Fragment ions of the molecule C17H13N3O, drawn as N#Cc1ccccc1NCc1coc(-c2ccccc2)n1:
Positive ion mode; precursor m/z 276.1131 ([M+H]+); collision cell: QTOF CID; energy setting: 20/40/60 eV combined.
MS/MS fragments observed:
```text
	103.0548 100
	158.0606 42 [C10H8NO+]
	130.0657 28 [C9H8N+]
	77.0395 18 [C6H5+]
	104.0502 2 [C7H6N+]
```
